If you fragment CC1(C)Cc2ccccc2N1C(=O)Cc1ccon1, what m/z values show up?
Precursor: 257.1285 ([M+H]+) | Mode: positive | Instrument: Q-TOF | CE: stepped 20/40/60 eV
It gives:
idx	MZ	Abund
1	77.0391	0.03
2	82.0294	0.31
3	93.0578	0.04
4	106.0659	0.47
5	110.0242	0.06
6	117.0586	0.05
7	120.0816	0.03
8	130.0661	0.11
9	131.0731	0.08
10	132.0813	0.09
11	148.1130	1.00
12	154.0660	0.04
13	170.0950	0.03
14	174.0924	0.38
15	195.0932	0.03
16	196.0995	0.03
17	199.0876	0.07
18	239.1188	0.19
19	257.1291	0.73
